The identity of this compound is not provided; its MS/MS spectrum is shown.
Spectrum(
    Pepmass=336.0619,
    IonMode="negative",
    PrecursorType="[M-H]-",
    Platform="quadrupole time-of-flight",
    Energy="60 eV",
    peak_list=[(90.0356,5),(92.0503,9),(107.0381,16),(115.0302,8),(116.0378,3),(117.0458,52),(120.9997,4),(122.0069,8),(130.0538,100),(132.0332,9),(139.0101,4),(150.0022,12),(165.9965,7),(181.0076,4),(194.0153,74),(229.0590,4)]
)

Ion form [M-H]-; neutral M computed as 336.0619 + 1.0073 = 337.0692.
Formula: C15H13F2N3O2S, -1.4 ppm, RDBE 10 (one of 95 candidates at 10 ppm).
Fragment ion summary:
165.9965 C7H4NO2S-, loss of C8H8F2N2
150.0022 C7H4NOS-, loss of C8H8F2N2O
130.0538 C8H6N2-, loss of C7H6F2NO2S
122.0069 C6H4NS-, loss of C9H8F2N2O2
120.9997 C6H3NS-, loss of C9H9F2N2O2
117.0458 C7H5N2-, loss of C8H7F2NO2S
115.0302 C7H3N2-, loss of C8H9F2NO2S
Assigned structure CN(CC1=Nc2ccccc2S(=O)(=O)N1)c1ccc(F)c(F)c1; molecular formula C15H13F2N3O2S.
